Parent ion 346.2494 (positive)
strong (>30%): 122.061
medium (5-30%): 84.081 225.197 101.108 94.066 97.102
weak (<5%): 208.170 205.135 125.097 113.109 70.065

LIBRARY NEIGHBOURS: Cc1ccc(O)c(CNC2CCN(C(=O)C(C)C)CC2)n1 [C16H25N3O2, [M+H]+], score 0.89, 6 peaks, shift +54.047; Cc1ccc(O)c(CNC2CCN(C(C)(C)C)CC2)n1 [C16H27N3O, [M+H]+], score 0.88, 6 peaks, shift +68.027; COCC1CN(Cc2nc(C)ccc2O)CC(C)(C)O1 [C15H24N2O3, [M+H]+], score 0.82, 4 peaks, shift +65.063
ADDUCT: [M+H]+
NEUTRAL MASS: 345.2416
CANDIDATE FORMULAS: C20H31N3O2 (+1.4 ppm), C18H36NO3P (-3.4 ppm), C18H30F3N3 (+8.5 ppm); 14 CHNOPSFCl formulas within 10 ppm
FORMULA: C20H31N3O2
FRAGMENTS: 225.197 C13H25N2O+, 208.170 C13H22NO+, 122.061 C7H8NO+, 101.108 C5H13N2+, 97.102 C7H13+, 94.066 C6H8N+, 84.081 C5H10N+
DIAGNOSTIC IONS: 84.081 = tetrahydropyridinium (piperidine type)
GROUPS: amide; tertiary amine; pyridine; piperidine
SMILES: Cc1ccc(O)c(CN2CCC(NC(=O)CC3CCCCC3)CC2)n1
INSTRUMENT: Bruker timsTOF Pro 2
COLLISION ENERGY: 40 eV
CCS: 190.7
